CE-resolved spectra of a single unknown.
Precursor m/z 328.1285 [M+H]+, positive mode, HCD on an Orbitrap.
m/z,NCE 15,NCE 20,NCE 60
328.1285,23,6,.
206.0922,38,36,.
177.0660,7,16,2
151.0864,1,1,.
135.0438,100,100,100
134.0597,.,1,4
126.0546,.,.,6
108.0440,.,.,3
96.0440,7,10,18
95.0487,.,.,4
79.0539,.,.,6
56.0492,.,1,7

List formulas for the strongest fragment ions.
206.0922 C10H12N3O2+; 177.0660 C9H9N2O2+; 135.0438 C8H7O2+; 96.0440 C5H6NO+
What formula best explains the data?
C17H17N3O4
Identify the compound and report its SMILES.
C(NC(=O)N1CC(Oc2cccnc2)C1)c1ccc2c(c1)OCO2
